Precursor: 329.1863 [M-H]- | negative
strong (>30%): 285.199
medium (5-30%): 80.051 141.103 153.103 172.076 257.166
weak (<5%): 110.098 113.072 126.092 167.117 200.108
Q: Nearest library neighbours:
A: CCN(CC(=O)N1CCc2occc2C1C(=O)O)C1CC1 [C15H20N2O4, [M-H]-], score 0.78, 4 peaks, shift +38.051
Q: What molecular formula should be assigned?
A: C19H26N2O3
Q: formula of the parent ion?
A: C19H25N2O3-
Q: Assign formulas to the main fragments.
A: 285.199 C18H25N2O-, 257.166 C16H21N2O-, 172.076 C11H10NO-, 153.103 C8H13N2O-, 141.103 C7H13N2O-
Q: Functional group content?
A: carboxylic acid; amide; tertiary amine; benzene ring; piperidine
Q: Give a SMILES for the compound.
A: O=C(CN1CCC(c2ccccc2C(=O)O)CC1)NCC1CCC1
Q: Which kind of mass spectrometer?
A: Bruker timsTOF Pro 2
Q: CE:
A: 40 eV
Q: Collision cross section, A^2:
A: 181.9
